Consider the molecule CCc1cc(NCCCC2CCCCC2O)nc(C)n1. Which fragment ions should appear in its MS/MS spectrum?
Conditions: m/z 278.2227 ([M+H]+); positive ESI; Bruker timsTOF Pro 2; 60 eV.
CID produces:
over 30% at m/z 79.0551 [C6H7+]; 81.0708 [C6H9+]; 97.0766; 107.0609 [C6H7N2+]; 122.0833 [C7H10N2+]; 123.0802 [C8H11O+]; 138.1031 [C7H12N3+]; 150.1032 [C8H12N3+].
